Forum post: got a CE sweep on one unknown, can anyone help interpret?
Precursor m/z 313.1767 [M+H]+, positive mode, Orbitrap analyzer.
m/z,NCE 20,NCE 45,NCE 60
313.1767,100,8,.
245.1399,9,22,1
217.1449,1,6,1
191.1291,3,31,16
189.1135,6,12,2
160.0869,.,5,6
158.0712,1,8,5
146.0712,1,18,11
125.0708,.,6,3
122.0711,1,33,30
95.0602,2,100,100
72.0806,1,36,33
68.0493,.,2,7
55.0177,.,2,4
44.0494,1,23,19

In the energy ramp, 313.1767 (C16H21N6O+) starts as the base peak and 95.0602 (C5H7N2+) ends as it.
- What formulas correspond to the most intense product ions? 245.1399 C13H17N4O+, 191.1291 C10H15N4+, 189.1135 C10H13N4+, 146.0712 C8H8N3+, 122.0711 C6H8N3+, 95.0602 C5H7N2+, 72.0806 C4H10N+, 44.0494 C2H6N+
- What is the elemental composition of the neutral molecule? C16H20N6O
- Can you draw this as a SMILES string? CC(C(=O)N1CC2CN(c3ncccn3)CC2C1)n1cccn1
- Which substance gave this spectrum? 2-(1H-pyrazol-1-yl)-1-[5-(pyrimidin-2-yl)-octahydropyrrolo[3,4-c]pyrrol-2-yl]propan-1-one
